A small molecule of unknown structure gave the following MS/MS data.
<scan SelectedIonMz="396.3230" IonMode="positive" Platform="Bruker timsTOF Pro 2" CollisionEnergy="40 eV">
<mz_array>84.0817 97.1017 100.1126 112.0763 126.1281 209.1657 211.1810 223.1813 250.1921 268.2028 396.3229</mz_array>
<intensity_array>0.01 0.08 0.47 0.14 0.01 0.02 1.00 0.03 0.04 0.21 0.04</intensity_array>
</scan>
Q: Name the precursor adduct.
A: [M+H]+
Q: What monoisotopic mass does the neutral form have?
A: 395.3148
Q: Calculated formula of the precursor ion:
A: C22H42N3O3+
Q: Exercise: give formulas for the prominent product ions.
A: 268.2028 C14H26N3O2+, 250.1921 C14H24N3O+, 211.1810 C12H23N2O+, 112.0763 C6H10NO+, 100.1126 C6H14N+, 97.1017 C7H13+
Q: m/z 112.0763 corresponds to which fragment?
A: C6H10NO+
Q: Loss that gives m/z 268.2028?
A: C8H16O
Q: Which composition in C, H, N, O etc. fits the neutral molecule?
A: C22H41N3O3
Q: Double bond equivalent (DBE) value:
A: 4
Q: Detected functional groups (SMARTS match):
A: amide, methoxy, secondary amine, piperidine
Q: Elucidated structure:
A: COCCC(NCC(=O)N1CCC(C(=O)N2CCCCCC2)CC1)C(C)(C)C
